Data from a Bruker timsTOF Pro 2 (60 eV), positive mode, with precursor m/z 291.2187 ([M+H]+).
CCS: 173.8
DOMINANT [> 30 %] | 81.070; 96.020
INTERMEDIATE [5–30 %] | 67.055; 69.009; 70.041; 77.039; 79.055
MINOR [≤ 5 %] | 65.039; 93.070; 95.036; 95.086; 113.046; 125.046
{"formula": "C16H26N4O", "fragments": "96.020 C3H2N3O+; 95.086 C7H11+; 81.070 C6H9+; 79.055 C6H7+; 77.039 C6H5+; 70.041 C2H4N3+; 67.055 C5H7+", "smiles": "CC(C)(C)n1cnc(C(=O)N2CCCC23CCCCC3)n1"}
